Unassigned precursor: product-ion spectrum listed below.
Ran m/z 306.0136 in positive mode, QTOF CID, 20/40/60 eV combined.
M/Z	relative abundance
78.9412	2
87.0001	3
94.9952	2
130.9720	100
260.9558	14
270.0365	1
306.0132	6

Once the [M+H]+ adduct is accounted for, M = 306.0136 - 1.0073 = 305.0063 Da.
Formula: C10H12ClN3O2S2, +1.2 ppm, RDBE 6 (one of 63 candidates at 10 ppm).
MS2 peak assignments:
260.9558 C8H6ClN2O2S2+, loss of dimethylamine or ethylamine (C2H7N)
130.9720 C5H4ClS+, loss of C5H9N3O2S
The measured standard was 1-[(5-chlorothiophen-2-yl)methyl]-N,N-dimethyl-1H-pyrazole-4-sulfonamide (C10H12ClN3O2S2), SMILES CN(C)S(=O)(=O)c1cnn(Cc2ccc(Cl)s2)c1.
